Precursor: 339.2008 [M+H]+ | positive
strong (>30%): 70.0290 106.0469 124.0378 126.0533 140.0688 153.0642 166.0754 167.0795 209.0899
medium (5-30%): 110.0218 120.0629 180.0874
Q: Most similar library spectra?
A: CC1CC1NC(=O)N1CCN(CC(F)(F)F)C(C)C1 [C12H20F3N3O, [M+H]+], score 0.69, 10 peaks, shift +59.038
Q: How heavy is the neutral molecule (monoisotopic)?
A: 338.1930
Q: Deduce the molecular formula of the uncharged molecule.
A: C14H25F3N4O2
Q: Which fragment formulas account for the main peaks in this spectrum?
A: 209.0899 C8H12F3N2O+; 167.0795 C6H10F3N2+; 153.0642 C5H8F3N2+
Q: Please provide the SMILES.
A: CC1CN(C(=O)NCC(=O)NC(C)(C)C)CCN1CC(F)(F)F
Q: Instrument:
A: Bruker timsTOF Pro 2
Q: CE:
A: 60 eV
Q: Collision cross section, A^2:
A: 183.8
